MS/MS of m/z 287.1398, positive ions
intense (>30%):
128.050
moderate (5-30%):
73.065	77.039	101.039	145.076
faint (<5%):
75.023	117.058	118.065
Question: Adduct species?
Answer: [M+H]+
Question: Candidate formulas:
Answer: C16H18N2O3 (+2.7 ppm), C12H24ClFO4 (-7.7 ppm), C11H24F2N2S2 (-8.3 ppm); 31 CHNOPSFCl formulas within 10 ppm
Question: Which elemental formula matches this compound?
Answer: C16H18N2O3
Question: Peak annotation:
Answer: 145.076 C9H9N2+, 128.050 C9H6N+, 77.039 C6H5+, 73.065 C4H9O+
Question: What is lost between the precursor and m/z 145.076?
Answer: C7H10O3
Question: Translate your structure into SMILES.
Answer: COC(=O)CC(C)CC(=O)Nc1cc2ccccc2cn1
Question: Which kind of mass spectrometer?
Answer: Bruker timsTOF Pro 2
Question: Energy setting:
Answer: 60 eV
Question: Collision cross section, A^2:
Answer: 165.8
